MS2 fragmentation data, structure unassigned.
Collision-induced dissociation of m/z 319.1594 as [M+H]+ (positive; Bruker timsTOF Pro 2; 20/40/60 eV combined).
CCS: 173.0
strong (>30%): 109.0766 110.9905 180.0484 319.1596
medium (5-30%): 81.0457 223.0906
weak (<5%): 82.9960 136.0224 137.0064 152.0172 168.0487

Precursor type [M+H]+; M(neutral) = 319.1594 - 1.0073 = 318.1521 Da.
There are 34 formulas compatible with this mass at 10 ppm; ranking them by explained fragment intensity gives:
C13H23FN4O2S -1.4 ppm, 100%
C16H22N4OS +2.2 ppm, 100%
C14H27N2O2PS -3.0 ppm, 100%
C12H22N4O6 -5.7 ppm, 100%
Same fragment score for C16H22N4OS and C12H22N4O6; reported formula C16H22N4OS (error +2.2 ppm, RDBE 8).
Sub-formulas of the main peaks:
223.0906 C11H15N2OS+, loss of C5H8N2
180.0484 C9H10NOS+, loss of C7H13N3
110.9905 C5H3OS+, loss of C11H20N4
109.0766 C6H9N2+, loss of C10H14N2OS
81.0457 C4H5N2+, loss of C12H18N2OS
Substructures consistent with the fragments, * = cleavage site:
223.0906 *CN1CCCN(C(=O)c2ccsc2)CC1
110.9905 *C(=O)c1ccsc1
109.0766 *Cc1nccn1CC
Correct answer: CCn1ccnc1CN1CCCN(C(=O)c2ccsc2)CC1 with formula C16H22N4OS
